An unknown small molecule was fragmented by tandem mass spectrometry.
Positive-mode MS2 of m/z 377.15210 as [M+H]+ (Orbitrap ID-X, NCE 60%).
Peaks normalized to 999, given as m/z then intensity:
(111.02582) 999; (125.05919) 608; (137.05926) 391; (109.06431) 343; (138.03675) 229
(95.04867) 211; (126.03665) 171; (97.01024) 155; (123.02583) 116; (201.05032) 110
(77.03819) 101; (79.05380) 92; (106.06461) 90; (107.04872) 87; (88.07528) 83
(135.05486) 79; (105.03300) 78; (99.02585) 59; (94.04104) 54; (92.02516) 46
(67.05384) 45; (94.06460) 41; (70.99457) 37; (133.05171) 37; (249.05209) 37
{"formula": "C19H24N2O4S", "groups": "amide; methoxy; tertiary amine; benzene ring; morpholine; thiophene", "smiles": "COc1cccc(OCC(=O)NCC(c2cccs2)N2CCOCC2)c1"}
